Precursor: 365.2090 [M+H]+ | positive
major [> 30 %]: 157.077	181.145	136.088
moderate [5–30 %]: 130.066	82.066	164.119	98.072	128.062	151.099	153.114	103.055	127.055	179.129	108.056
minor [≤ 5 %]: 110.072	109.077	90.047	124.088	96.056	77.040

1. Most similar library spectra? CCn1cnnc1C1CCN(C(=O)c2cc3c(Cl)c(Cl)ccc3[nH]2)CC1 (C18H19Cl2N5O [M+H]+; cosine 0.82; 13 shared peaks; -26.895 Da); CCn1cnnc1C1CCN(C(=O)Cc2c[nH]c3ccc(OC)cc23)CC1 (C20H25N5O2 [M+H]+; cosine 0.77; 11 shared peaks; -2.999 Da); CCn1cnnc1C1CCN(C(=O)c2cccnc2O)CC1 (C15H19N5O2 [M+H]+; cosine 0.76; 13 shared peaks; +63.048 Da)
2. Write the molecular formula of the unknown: C20H24N6O
3. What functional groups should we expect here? amide, benzene ring, piperidine, pyrazole
4. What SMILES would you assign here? CCn1cnnc1C1CCN(C(=O)Cc2ccc(-n3cccn3)cc2)CC1
5. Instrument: Bruker timsTOF Pro 2
6. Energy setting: 60 eV
7. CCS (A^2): 181.3
